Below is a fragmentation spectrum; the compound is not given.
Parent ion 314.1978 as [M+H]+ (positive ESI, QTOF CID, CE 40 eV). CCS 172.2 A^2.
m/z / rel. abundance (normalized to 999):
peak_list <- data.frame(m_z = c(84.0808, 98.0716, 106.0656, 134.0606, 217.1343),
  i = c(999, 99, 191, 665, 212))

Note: [M+H]+ assumed; M = 314.1978 - 1.0073 = 313.1905 Da.
Accurate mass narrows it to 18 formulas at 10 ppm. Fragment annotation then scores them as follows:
C17H23N5O +0.8 ppm, 100%
C14H24FN5O2 -2.8 ppm, 100%
C15H28N3O2P -4.4 ppm, 90%
C17H28FNOS +9.5 ppm, 90%
C14H27N5OS -9.9 ppm, 90%
Coverage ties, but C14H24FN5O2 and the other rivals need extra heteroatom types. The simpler C17H23N5O is right (+0.8 ppm; RDBE 9).
Annotated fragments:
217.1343 C13H17N2O+, loss of C4H7N3
134.0606 C8H8NO+, loss of C9H16N4
106.0656 C7H8N+, loss of C10H16N4O
98.0716 C4H8N3+, loss of C13H16N2O
84.0808 C5H10N+, loss of C12H14N4O; tetrahydropyridinium (piperidine type)
Substructure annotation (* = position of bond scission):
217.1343 *C1CCCN(C(=O)Cc2ccc(C)nc2)C1
134.0606 *C(=O)Cc1ccc(C)nc1
106.0656 *Cc1ccc(C)nc1
98.0716 *n1nc(C)nc1C
Conclusion: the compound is Cc1nc(C)nn1C1CCCN(C(=O)Cc2ccc(C)nc2)C1, formula C17H23N5O.
Why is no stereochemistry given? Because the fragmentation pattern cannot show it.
